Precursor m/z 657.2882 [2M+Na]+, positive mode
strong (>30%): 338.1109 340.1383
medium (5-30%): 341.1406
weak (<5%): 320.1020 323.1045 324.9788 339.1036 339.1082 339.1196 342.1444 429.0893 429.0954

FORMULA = C15H19N5O3
INSTRUMENT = Bruker timsTOF Pro 2
COLLISION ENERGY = stepped 20/40/60 eV
CCS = 235.7
